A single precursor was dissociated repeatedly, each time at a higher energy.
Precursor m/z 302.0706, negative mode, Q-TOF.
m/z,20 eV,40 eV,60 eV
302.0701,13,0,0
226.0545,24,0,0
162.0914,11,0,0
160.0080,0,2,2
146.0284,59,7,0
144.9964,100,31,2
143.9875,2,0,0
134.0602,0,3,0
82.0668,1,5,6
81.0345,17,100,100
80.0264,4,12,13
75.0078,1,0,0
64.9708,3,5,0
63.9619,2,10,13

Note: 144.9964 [C5H5O3S-] is the top peak at low CE, replaced by 81.0345 [C5H5O-] once the energy is high.
1. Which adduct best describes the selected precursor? [M-H]-
2. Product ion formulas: 226.0545 C10H12NO3S-, 146.0284 C5H8NO2S-, 144.9964 C5H5O3S-, 81.0345 C5H5O-, 80.0264 C5H4O-, 63.9619 O2S-
3. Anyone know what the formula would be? C12H17NO6S
4. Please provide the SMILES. COCC1(C(=O)O)CCCN1S(=O)(=O)c1ccc(C)o1
